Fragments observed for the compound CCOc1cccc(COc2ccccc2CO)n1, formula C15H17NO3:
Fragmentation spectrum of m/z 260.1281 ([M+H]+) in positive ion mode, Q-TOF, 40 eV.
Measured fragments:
77.0387 15 C6H5+
80.0497 100 C5H6N+
81.0334 26
91.0419 5 C6H5N+
91.0552 8 C7H7+
92.0494 4 C6H6N+
93.0707 13 C7H9+
108.0449 45 C6H6NO+
108.0823 5 C7H10N+
109.0526 18 C6H7NO+
132.0444 3 C8H6NO+
136.0764 38 C8H10NO+
168.0822 7 C12H10N+
196.0759 19 C13H10NO+
212.0703 4 C13H10NO2+
214.0884 7 C13H12NO2+
CCS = 155.6
